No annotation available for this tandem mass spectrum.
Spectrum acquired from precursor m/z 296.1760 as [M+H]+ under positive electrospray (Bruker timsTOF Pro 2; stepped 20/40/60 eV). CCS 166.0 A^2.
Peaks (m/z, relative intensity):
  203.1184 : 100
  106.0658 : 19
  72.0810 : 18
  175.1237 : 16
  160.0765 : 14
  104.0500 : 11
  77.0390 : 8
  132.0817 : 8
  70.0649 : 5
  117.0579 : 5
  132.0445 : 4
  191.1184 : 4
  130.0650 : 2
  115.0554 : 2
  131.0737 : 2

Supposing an [M+H]+ ion, M works out to 296.1760 - 1.0073 = 295.1687 Da.
Within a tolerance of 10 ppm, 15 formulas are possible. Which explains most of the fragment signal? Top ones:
C18H21N3O +0.9 ppm, 100%
C15H22FN3O2 -3.0 ppm, 100%
C11H18FN9 +6.1 ppm, 100%
Tied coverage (C18H21N3O / C11H18FN9). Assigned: C18H21N3O | +0.9 ppm | RDBE 10
Interpretation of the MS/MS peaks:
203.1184 C12H15N2O+, loss of C6H7N
175.1237 C11H15N2+, loss of C7H7NO
160.0765 C10H10NO+, loss of C8H12N2
106.0658 C7H8N+, loss of C11H14N2O
72.0810 C4H10N+, loss of C14H12N2O
Final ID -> CN(CCc1ccncc1)C1CCN(c2ccccc2)C1=O | C18H21N3O
